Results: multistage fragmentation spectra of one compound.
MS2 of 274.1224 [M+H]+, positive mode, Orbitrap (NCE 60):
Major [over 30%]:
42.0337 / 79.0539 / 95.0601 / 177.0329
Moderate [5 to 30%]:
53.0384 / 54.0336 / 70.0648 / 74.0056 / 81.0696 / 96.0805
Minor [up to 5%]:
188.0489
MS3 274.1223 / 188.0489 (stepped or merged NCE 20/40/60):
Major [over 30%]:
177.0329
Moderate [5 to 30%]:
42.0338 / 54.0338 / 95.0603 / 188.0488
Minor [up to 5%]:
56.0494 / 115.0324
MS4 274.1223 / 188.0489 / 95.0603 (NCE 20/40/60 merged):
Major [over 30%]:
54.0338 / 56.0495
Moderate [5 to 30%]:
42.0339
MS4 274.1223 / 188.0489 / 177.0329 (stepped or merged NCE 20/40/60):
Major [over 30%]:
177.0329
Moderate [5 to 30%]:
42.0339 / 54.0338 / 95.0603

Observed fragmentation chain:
C11H20N3O3S+, minus C5H10O gives C6H10N3O2S+, minus CH3NO2S gives C5H7N2+
Formula	C11H19N3O3S
Smiles	Cc1nc(S(=O)(=O)N2CCCC2CCO)cn1C
